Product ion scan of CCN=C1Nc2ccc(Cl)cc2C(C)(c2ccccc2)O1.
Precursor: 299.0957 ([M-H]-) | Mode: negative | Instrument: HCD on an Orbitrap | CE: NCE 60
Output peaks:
226.042;999 / 192.081;30 / 190.066;109
